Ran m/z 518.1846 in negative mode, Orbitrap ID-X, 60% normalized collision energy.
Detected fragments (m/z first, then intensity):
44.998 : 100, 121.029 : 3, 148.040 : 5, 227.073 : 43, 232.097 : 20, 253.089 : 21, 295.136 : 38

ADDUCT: [M+HCOO]-
FORMULA: C26H24FN5O3
SMILES: O=C(NCc1ccc2c(c1)OCO2)C1CCCN(c2nccn3nc(-c4ccc(F)cc4)cc23)C1
NAME: N-[(2H-1,3-BENZODIOXOL-5-YL)METHYL]-1-[2-(4-FLUOROPHENYL)PYRAZOLO[1,5-A]PYRAZIN-4-YL]PIPERIDINE-3-CARBOXAMIDE
